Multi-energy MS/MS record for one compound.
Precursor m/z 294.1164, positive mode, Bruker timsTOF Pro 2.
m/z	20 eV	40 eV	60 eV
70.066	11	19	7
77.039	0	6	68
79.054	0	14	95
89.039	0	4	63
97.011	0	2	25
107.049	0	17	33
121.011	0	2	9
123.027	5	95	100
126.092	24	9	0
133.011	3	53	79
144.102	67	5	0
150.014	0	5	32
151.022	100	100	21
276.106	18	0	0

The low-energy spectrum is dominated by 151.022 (C8H7OS+), the high-energy spectrum by 123.027 (C7H7S+).
1. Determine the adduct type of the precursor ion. [M+H]+
2. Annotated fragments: 276.106 C15H18NO2S+; 151.022 C8H7OS+; 150.014 C8H6OS+; 144.102 C7H14NO2+; 133.011 C8H5S+; 126.092 C7H12NO+; 123.027 C7H7S+; 107.049 C7H7O+
3. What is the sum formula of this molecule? C15H19NO3S
4. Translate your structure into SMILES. CC(CN(C(=O)C1CC1c1ccsc1)C1CC1)C(=O)O
